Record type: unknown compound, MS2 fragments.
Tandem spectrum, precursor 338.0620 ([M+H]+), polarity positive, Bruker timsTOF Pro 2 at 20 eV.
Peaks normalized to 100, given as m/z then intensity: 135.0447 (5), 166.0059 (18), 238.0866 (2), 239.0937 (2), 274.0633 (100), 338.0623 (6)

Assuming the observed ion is [M+H]+, M is 338.0620 - 1.0073 = 337.0547 Da.
Filtering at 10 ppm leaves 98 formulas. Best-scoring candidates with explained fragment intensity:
C9H16ClN7OS2 +0.3 ppm, 100%
C11H13F2N3O5S +1.0 ppm, 100%
C10H11F3N5O3P -1.3 ppm, 100%
C16H16ClNO3S +2.3 ppm, 100%
Fragment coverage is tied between C16H16ClNO3S and C9H16ClN7OS2; the assignment is C16H16ClNO3S (+2.3 ppm, RDBE 9).
Fragments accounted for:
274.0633 C15H13ClNO2+, loss of CH4OS
166.0059 C8H5ClNO+, loss of C8H12O2S
135.0447 C8H7O2+, loss of C8H10ClNOS; methylenedioxybenzyl or methoxybenzoyl
Proposed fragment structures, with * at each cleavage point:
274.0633 *Cc1cc(NC(=O)c2ccc(OC)cc2)ccc1Cl
166.0059 *Cc1cc(NC(*)=O)ccc1Cl
135.0447 *C(=O)c1ccc(OC)cc1
Matched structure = N-[4-chloro-3-(methanesulfinylmethyl)phenyl]-4-methoxybenzamide, C16H16ClNO3S, N(C(=O)c1ccc(OC)cc1)c1ccc(Cl)c(CS(C)=O)c1
